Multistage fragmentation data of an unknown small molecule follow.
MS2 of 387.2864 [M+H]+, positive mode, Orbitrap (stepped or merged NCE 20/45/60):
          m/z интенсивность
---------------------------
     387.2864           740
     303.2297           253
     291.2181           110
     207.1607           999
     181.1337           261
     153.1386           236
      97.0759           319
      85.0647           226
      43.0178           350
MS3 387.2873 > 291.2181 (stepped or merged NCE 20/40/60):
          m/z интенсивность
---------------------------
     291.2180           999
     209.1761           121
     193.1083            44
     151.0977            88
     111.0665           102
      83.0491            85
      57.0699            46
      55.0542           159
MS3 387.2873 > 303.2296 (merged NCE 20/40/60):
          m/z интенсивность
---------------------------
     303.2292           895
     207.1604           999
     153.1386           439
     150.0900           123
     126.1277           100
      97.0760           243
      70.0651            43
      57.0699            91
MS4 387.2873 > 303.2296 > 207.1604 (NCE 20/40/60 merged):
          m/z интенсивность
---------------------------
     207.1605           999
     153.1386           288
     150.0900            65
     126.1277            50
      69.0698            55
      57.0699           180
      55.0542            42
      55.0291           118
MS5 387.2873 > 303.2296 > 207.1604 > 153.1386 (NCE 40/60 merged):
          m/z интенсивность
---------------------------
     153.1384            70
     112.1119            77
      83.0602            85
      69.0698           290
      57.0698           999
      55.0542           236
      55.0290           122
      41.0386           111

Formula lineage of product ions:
C21H35N6O+ -(C5H8N2)-> C16H27N4O+
C21H35N6O+ -(C5H8O)-> C16H27N6+ -(C5H8N2)-> C11H19N4+ -(C2H2N2)-> C9H17N2+
1. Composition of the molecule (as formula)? C21H34N6O
2. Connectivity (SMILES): Cc1cc(C)n(Cc2nnc(N3CCC(C(C)(C)C)C3)n2CC2CCCO2)n1
